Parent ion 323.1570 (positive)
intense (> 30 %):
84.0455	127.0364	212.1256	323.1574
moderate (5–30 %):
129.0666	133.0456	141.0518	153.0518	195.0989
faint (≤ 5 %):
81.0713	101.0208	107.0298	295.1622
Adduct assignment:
[M+H]+
Formulas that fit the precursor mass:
C17H20F2N2O2 (+1.4 ppm), C13H27N2O3PS (+5.3 ppm), C12H23FN4O3S (+6.9 ppm); 38 CHNOPSFCl formulas within 10 ppm
Deduce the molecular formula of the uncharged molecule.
C17H20F2N2O2
Enter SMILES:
c1(C2(CNC(=O)C3CCC(=O)N3)CCCC2)c(F)cccc1F
Instrument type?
Bruker timsTOF Pro 2
Which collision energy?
20/40/60 eV combined
CCS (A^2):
175.0
